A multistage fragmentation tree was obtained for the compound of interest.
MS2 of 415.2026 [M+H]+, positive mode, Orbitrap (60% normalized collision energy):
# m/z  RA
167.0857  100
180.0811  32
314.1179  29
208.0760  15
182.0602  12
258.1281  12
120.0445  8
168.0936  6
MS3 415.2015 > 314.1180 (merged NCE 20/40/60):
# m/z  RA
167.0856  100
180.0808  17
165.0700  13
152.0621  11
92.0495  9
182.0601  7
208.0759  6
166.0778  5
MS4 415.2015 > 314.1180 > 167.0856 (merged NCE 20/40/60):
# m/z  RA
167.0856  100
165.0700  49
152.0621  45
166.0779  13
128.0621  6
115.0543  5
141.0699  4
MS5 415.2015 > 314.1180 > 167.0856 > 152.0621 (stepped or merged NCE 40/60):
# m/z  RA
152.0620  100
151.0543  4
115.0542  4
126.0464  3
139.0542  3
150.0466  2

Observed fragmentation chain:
C26H27N2O3+ -(C5H11NO)-> C21H16NO2+ -(C8H5NO2)-> C13H11+ -(CH3)-> C12H8+
Deduce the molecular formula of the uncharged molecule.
C26H26N2O3
Identify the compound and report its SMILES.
C(=O)(NCC1CCCO1)c1cccc(NC(=O)C(c2ccccc2)c2ccccc2)c1
Compound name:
3-[(diphenylacetyl)amino]-N-(tetrahydro-2-furanylmethyl)benzamide
